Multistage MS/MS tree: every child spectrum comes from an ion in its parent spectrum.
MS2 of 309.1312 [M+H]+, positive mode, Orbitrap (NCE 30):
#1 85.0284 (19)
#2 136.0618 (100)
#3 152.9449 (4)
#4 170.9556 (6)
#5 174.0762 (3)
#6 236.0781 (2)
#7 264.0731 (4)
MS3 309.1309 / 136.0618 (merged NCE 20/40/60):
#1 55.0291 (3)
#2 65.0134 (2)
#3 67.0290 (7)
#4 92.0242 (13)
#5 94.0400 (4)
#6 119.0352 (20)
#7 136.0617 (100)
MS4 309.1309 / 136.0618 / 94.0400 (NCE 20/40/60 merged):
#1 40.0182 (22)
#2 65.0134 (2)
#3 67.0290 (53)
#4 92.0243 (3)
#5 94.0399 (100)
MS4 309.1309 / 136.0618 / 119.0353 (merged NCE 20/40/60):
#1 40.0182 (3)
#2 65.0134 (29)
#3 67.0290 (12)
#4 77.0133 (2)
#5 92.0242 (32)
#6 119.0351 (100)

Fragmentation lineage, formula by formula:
C12H17N6O4+, minus C7H11NO4 gives C5H6N5+, minus CH2N2 gives C4H4N3+
C12H17N6O4+, minus C7H11NO4 gives C5H6N5+, minus H3N gives C5H3N4+
- Candidate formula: C12H16N6O4
- Annotated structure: CCNC(=O)C1OC(n2cnc3c(N)ncnc32)C(O)C1O
- So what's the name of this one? N-ETHYL-5'-CARBOXAMIDO ADENOSINE
